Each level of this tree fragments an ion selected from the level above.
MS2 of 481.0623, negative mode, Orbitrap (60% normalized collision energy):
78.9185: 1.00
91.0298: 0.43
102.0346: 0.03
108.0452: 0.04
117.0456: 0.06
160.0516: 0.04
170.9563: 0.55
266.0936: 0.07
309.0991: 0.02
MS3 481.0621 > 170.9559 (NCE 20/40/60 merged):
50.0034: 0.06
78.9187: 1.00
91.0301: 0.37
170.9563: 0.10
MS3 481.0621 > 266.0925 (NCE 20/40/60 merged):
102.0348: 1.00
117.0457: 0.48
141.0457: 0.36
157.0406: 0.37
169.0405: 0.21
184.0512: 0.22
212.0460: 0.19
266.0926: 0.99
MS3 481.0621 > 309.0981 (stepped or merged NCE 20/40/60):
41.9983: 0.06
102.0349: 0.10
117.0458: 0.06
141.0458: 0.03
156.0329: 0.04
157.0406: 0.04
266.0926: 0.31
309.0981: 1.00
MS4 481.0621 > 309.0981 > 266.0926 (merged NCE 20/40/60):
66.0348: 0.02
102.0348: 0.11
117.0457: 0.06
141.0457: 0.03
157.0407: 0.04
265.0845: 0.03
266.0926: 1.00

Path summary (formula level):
C21H18BrN6O3- -(C16H14N4O3)-> C5H4BrN2-
C21H18BrN6O3- -(C6H6BrN3O)-> C15H12N3O2-
C21H18BrN6O3- -(C5H5BrN2)-> C16H13N4O3- -(CHNO)-> C15H12N3O2-
adduct	[M-H]-
formula	C21H19BrN6O3
class	Carboxylic acids and derivatives / Amino acids, peptides, and analogues
smiles	NC(=O)c1nn(CC(=O)N2C(C(=O)Nc3cccc(Br)n3)CC3CC32)c2ccccc12
name	Complement factor D-IN-1
